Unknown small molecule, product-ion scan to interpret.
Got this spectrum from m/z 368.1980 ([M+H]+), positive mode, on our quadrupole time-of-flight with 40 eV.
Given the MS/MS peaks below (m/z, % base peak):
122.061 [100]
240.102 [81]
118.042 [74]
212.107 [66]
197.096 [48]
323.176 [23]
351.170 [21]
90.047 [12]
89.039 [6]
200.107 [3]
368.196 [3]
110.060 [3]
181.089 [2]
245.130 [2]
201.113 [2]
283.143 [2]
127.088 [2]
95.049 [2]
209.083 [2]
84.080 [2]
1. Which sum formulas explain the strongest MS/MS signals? 240.102 C15H14NO2+; 212.107 C14H14NO+; 122.061 C7H8NO+
2. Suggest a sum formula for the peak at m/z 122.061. C7H8NO+
3. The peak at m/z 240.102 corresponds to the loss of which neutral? C6H12N2O
4. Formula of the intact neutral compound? C21H25N3O3
5. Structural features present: amide; methoxy; tertiary amine; benzene ring; piperidine
6. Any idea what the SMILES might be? COc1ccc(NC(=O)c2ccc(CN3CCCC(C(N)=O)C3)cc2)cc1
